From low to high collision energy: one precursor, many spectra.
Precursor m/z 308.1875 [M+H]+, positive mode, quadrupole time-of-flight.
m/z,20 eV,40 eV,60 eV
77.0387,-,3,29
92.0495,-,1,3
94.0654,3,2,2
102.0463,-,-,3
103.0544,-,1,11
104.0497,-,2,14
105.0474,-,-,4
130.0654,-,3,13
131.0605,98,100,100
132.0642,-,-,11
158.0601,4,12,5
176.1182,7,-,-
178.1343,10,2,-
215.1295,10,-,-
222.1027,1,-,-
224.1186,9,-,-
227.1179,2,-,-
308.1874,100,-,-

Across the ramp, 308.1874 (C18H22N5+) is the base peak at the low end and 131.0605 (C8H7N2+) at the high end.
Annotated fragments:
178.1343 C10H16N3+; 131.0605 C8H7N2+; 130.0654 C9H8N+; 104.0497 C7H6N+; 77.0387 C6H5+
Assigned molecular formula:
C18H21N5
Canonical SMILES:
c1cncc(CN2CCN(Cc3cccc4cn[nH]c34)CC2)c1
What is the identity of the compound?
7-({4-[(pyridin-3-yl)methyl]piperazin-1-yl}methyl)-1H-indazole
